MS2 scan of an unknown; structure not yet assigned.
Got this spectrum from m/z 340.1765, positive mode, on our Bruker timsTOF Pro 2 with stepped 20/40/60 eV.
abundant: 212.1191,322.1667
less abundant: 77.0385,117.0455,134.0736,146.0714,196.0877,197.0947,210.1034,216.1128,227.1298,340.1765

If [M+H]+ is correct, the neutral compound is 340.1765 - 1.0073 = 339.1692 Da.
Even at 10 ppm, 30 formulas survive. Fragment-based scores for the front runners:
C18H21N5O2 -0.9 ppm, 100%
C10H25N7O4S +1.0 ppm, 83%
C11H26N5O5P +6.1 ppm, 77%
Since C18H21N5O2 explains more fragment intensity than any rival, it was chosen (-0.9 ppm, RDBE 11).
Proposed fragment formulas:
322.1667 C18H20N5O+, loss of water (H2O)
227.1298 C13H15N4+, loss of C5H7NO2
212.1191 C13H14N3+, loss of C5H8N2O2
146.0714 C8H8N3+, loss of C10H14N2O2
117.0455 C7H5N2+, loss of C11H17N3O2
Fragment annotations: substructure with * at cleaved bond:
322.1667 *C1(Cc2nc(C3CC3)no2)CCCN(c2nc(C)ccc2C#N)C1
212.1191 *CC1(*)CCCN(c2nc(C)ccc2C#N)C1
117.0455 *c1nc(C)ccc1C#N
Note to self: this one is Cc1ccc(C#N)c(N2CCCC(O)(Cc3nc(C4CC4)no3)C2)n1, C18H21N5O2.
